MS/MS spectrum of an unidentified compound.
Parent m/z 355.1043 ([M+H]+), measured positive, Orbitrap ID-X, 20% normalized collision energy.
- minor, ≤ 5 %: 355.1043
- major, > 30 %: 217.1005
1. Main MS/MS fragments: 217.1005 C9H17N2O2S+
2. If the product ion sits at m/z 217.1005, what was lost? C3HF3N2O
3. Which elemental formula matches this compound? C12H17F3N4O3S
4. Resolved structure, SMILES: O=S(=O)(C1CC1)N1CCCN(Cc2nnc(C(F)(F)F)o2)CC1
